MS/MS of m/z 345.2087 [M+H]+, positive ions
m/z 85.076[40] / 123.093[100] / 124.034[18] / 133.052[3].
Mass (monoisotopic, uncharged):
344.2012
What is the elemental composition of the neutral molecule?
C19H25FN4O
Elemental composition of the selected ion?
C19H26FN4O+
Which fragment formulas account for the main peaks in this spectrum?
85.076 C4H9N2+
2D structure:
Cc1n[nH]c(C)c1C(C)C(=O)N1CCN(Cc2cccc(F)c2)CC1
Instrument:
Bruker timsTOF Pro 2
CE:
40 eV
CCS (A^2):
185.0
